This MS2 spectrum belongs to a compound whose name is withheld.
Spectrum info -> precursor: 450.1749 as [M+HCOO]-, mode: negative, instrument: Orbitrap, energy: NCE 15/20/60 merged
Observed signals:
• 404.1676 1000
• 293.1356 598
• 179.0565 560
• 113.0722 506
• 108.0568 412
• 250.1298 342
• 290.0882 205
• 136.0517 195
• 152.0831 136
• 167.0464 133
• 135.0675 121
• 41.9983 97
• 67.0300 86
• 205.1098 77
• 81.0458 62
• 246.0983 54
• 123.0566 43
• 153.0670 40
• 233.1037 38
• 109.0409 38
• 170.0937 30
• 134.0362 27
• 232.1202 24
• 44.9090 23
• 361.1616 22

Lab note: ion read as [M+HCOO]-, so M = 450.1749 - 44.9982 = 405.1767 Da.
Tolerance 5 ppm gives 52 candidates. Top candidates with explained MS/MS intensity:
C14H24FN7O6 -1.3 ppm, 100%
C17H23N7O5 +1.6 ppm, 100%
C20H22F3N5O -2.3 ppm, 100%
Tie-break: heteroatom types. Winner C17H23N7O5 (+1.6 ppm, RDBE 10); runner-up C14H24FN7O6 needs more element kinds.
Reading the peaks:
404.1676 C17H22N7O5-, loss of formic acid from the adduct (CH2O2)
167.0464 C7H7N2O3-, loss of C11H17N5O4
152.0831 C7H10N3O-, loss of C11H14N4O6
136.0517 C6H6N3O-, loss of C12H18N4O6
135.0675 C6H7N4-, loss of C12H17N3O7
113.0722 C5H9N2O-, loss of C13H15N5O6
108.0568 C5H6N3-, loss of C13H18N4O7
67.0300 C3H3N2-, loss of C15H21N5O7
41.9983 CNO-, loss of C17H24N6O6; cyanate
Substructures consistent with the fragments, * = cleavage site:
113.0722 *N1CCCC1C(N)=O
108.0568 *NC(*)Cc1cnc[nH]1
67.0300 *c1cnc[nH]1
Chemotaxonomic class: Organic acids and derivatives > Carboxylic acids and derivatives > Amino acids, peptides, and analogues
Answer: Taltirelin; C17H23N7O5; O=C(C(Cc1cnc[nH]1)NC(=O)C1CC(=O)N(C)C(=O)N1)N1CCCC1C(N)=O
